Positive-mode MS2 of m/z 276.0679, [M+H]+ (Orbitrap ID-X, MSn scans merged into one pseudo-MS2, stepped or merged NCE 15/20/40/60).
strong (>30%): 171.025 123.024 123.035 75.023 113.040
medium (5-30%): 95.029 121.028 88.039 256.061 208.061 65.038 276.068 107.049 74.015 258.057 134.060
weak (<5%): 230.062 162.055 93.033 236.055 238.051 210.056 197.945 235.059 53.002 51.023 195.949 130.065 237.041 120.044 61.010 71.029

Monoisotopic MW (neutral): 275.0605. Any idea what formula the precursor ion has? C11H12F2NO5+. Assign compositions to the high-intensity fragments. 256.061 C11H11FNO5+, 208.061 C10H10NO4+, 171.025 C8H5F2O2+, 123.024 C7H4FO+, 121.028 C7H5O2+, 95.029 C6H4F+, 88.039 C3H6NO2+, 75.023 C6H3+. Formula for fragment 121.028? C7H5O2+. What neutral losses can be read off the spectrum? FH (hydrogen fluoride) to 256.061. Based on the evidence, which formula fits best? C11H11F2NO5. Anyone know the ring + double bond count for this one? 6. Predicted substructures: carboxylic acid, amide, alcohol, benzene ring. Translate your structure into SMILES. O=C(NC(CO)C(=O)O)c1ccccc1OC(F)F.
